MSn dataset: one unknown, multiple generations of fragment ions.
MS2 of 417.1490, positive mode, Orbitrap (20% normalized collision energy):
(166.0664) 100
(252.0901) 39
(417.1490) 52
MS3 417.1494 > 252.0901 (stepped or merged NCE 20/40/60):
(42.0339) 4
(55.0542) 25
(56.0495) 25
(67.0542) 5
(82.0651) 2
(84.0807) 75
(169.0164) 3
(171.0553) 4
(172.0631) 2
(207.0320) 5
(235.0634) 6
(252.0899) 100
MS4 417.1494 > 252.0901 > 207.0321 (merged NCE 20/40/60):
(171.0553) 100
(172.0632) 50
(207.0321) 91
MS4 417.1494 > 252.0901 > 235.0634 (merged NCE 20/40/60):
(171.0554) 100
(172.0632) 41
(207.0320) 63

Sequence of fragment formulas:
C21H23ClFN4O2+ -(C9H8FNO)-> C12H15ClN3O+ -(C2H7N)-> C10H8ClN2O+
C21H23ClFN4O2+ -(C9H8FNO)-> C12H15ClN3O+ -(H3N)-> C12H12ClN2O+
Which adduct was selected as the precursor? [M+H]+
What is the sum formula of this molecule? C21H22ClFN4O2
Compound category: Benzenoids > Benzene and substituted derivatives > Benzoic acids and derivatives
Chemical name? Halopemide
Please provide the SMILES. O=C(NCCN1CCC(n2c(=O)[nH]c3cc(Cl)ccc32)CC1)c1ccc(F)cc1
